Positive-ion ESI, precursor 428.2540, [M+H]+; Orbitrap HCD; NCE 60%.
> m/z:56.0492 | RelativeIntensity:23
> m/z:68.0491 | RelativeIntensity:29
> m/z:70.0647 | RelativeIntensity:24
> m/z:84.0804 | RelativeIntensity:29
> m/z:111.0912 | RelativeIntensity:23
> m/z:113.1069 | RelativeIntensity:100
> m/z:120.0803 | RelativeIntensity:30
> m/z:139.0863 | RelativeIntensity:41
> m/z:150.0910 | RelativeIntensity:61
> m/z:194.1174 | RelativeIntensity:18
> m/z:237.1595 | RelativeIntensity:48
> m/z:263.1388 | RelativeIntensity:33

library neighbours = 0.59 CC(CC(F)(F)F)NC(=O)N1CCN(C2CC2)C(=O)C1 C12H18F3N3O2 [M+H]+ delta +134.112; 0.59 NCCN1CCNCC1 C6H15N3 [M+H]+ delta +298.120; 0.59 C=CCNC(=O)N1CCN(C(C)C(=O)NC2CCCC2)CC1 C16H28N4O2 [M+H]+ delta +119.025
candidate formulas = C24H33N3O4 (-0.9 ppm), C19H36F3N3O2S (-3.1 ppm), C24H36ClF2NO (+3.2 ppm), C17H38N3O7P (+4.6 ppm), C22H38NO5P (-4.8 ppm); 34 CHNOPSFCl formulas within 5 ppm
formula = C24H33N3O4
fragments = 263.1388 C14H19N2O3+, 237.1595 C13H21N2O2+, 150.0910 C9H12NO+, 139.0863 C7H11N2O+, 113.1069 C6H13N2+
name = EiM08-39186
smiles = COc1ccccc1OCCN1CCN(C(=O)CC2(n3cccc3)CCOCC2)CC1
